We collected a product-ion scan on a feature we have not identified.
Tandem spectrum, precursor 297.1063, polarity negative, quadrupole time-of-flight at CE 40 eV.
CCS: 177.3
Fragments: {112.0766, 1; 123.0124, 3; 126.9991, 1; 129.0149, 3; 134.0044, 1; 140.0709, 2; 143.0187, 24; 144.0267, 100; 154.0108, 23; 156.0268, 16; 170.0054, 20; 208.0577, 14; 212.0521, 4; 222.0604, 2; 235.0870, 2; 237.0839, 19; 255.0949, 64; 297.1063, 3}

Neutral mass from [M-H]-: 297.1063 + 1.0073 = 298.1136 Da.
Candidates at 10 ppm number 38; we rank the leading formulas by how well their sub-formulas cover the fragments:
C9H22N4O3S2 +0.8 ppm, 100%
C17H15FN2O2 +6.1 ppm, 100%
C10H23N2O4PS +6.6 ppm, 100%
C14H16F2N2O3 +2.3 ppm, 98%
No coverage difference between C14H16F2N2O3 and C9H22N4O3S2 was observed; formula = C14H16F2N2O3 (+2.3 ppm, RDBE 7).
Here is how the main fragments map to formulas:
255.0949 C12H13F2N2O2-, loss of ketene (C2H2O)
237.0839 C12H11F2N2O-, loss of C2H4O2
208.0577 C11H8F2NO-, loss of C3H7NO2
170.0054 C7H2F2NO2-, loss of C7H13NO
156.0268 C7H4F2NO-, loss of C7H11NO2
154.0108 C7H2F2NO-, loss of C7H13NO2
144.0267 C6H4F2NO-, loss of C8H11NO2
143.0187 C6H3F2NO-, loss of C8H12NO2
The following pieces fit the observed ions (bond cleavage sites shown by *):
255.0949 *N1CCC(C)(C(=O)Nc2cc(F)cc(F)c2O)C1
237.0839 *c1c(F)cc(F)cc1NC(=O)C1(C)CCN(*)C1
170.0054 *C(=O)Nc1cc(F)cc(F)c1O
156.0268 *C(=O)Nc1cc(F)cc(F)c1*
The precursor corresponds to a C14H16F2N2O3 species with structure CC(=O)N1CCC(C)(C(=O)Nc2cc(F)cc(F)c2O)C1.
